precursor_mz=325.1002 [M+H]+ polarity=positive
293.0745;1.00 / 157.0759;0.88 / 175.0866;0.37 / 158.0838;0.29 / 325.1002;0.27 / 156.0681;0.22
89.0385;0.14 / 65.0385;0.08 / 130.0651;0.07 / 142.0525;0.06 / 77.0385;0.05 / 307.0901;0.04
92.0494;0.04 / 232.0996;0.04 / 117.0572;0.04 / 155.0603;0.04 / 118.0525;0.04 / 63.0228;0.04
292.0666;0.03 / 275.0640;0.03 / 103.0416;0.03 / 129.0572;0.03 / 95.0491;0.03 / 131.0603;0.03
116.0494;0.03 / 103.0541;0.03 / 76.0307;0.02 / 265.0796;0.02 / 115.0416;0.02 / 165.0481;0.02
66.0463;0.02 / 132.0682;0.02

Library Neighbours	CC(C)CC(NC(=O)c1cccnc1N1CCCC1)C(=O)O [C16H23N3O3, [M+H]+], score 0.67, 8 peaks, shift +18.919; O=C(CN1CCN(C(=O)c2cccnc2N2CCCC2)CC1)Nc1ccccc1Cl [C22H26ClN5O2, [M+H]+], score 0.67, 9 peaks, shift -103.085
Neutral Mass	324.0932
Formula	C18H16N2O2S
Groups	ester; methoxy; thioether; benzene ring
Smiles	COC(=O)c1ccccc1SCc1nc2ccccc2nc1C
Name	methyl 2-{[(3-methylquinoxalin-2-yl)methyl]sulfanyl}benzoate
Instrument	Orbitrap ID-X, MSn scans merged into one pseudo-MS2
Collision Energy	stepped or merged NCE 20/30/40/60
